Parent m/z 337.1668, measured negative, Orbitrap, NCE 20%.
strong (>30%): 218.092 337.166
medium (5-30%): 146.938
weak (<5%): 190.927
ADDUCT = [M-H]-
FORMULA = C19H22N4O2
PRECURSOR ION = C19H21N4O2-
SMILES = Cc1ccc(N2CC(C(=O)Nc3c4c(nn3C)CCC4)CC2=O)cc1
